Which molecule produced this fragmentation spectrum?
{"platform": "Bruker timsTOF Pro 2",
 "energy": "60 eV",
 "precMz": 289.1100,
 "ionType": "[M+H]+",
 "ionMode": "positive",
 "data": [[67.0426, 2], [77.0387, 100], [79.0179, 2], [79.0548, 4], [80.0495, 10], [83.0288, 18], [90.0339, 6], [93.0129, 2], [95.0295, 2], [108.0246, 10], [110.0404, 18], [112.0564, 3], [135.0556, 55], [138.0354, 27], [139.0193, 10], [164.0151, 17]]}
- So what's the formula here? C14H13FN4O2
- Structure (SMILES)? NC(=O)c1ccc(NC(=O)c2cc(C3CC3)[nH]n2)cc1F
